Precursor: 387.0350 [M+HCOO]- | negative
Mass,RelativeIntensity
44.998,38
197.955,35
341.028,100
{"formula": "C17H15BrN2O", "precursor_ion": "C18H16BrN2O3-", "rdbe": "11", "smiles": "c1(C(=O)NCc2ccc3[nH]c(C)cc3c2)ccc(Br)cc1", "instrument": "Orbitrap ID-X", "collision_energy": "15% (normalized)"}
